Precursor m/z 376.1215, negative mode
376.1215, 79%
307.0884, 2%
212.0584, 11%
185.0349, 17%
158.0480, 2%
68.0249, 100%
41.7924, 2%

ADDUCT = [M-H]-
CANDIDATE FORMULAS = C20H16FN5O2 (-0.1 ppm), C13H24N5O4PS (+0.3 ppm), C14H21ClF5N3O (-1.5 ppm); 53 CHNOPSFCl formulas within 5 ppm
FORMULA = C20H16FN5O2
PRECURSOR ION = C20H15FN5O2-
FRAGMENTS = 185.0349 C10H5N2O2-; 68.0249 C2H2N3-
RDBE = 15
NAME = N-[5-(4-fluorophenoxy)isoquinolin-8-yl]-3-(1H-1,2,3-triazol-1-yl)propanamide
SMILES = c1cc(F)ccc1Oc1ccc(NC(=O)CCn2ccnn2)c2cnccc12
INSTRUMENT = Orbitrap ID-X
COLLISION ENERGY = stepped or merged NCE 20/30/45/60
